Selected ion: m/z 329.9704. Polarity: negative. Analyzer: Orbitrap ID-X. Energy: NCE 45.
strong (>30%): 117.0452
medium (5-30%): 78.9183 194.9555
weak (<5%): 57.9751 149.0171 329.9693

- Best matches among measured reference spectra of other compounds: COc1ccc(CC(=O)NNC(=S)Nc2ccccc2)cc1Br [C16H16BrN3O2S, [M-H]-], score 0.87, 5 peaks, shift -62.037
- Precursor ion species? [M-H]-
- Which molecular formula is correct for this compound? C14H10BrN3S
- Major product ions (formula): 78.9183 Br-
- Structure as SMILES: Brc1ccc(-c2nnc(Nc3ccccc3)s2)cc1
- Exam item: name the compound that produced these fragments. 5-(4-bromophenyl)-N-phenyl-1,3,4-thiadiazol-2-amine
